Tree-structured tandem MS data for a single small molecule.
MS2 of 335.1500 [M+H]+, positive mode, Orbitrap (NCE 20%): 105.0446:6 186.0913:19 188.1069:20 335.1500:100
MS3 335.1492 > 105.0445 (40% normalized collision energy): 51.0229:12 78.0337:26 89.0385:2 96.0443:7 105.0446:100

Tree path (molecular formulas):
C19H19N4O2+ -(C13H14N2O2)-> C6H5N2+
Q: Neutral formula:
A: C19H18N4O2
Q: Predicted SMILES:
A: CC(C)C(c1nc(-c2cccnc2)no1)N1Cc2ccccc2C1=O
